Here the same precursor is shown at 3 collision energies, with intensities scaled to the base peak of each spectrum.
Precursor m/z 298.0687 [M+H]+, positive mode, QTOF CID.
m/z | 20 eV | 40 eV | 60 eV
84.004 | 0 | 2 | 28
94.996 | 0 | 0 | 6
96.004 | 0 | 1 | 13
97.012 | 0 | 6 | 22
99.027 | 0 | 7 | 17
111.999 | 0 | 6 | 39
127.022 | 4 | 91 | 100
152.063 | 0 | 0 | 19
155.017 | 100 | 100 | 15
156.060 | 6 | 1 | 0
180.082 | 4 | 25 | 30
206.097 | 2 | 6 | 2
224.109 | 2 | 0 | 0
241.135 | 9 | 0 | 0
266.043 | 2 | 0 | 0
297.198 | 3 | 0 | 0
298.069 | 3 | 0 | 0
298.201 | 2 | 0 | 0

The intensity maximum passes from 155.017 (C7H7O2S+) at low energy to 127.022 (C6H7OS+) at high energy.
Q: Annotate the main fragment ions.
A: 155.017 C7H7O2S+, 127.022 C6H7OS+, 99.027 C5H7S+, 97.012 C5H5S+, 96.004 C5H4S+, 84.004 C4H4S+
Q: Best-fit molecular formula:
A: C12H15N3O2S2
Q: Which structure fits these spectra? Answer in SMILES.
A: CCCc1nnc(SCc2ccc(C(=O)OC)s2)[nH]1
